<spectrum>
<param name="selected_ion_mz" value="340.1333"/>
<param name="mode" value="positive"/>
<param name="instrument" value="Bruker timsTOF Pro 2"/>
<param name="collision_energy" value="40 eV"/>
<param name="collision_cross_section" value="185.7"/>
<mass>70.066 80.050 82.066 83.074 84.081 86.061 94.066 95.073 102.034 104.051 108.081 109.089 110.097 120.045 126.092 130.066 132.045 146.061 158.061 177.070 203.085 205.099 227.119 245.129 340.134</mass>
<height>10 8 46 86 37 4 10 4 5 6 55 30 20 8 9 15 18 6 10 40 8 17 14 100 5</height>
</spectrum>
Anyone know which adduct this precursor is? [M+H]+
Anyone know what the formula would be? C15H21N3O4S
Propose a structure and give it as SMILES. CNS(=O)(=O)C1CCN(CC(O)COc2ccc(C#N)cc2)C1
Compound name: 1-[3-(4-cyanophenoxy)-2-hydroxypropyl]-N-methylpyrrolidine-3-sulfonamide
